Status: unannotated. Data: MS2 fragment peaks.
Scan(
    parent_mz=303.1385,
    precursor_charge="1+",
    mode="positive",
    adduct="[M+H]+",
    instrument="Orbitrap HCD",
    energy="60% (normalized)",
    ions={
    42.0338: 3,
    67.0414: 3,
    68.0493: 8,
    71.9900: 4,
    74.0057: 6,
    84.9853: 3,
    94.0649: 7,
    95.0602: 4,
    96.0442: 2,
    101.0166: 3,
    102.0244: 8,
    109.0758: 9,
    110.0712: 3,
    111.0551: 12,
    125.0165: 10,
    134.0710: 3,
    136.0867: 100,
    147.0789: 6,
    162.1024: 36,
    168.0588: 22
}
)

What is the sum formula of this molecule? C14H18N6S
Resolved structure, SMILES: Cc1ccnc(N2CCN(c3nnc(C4CC4)s3)CC2)n1
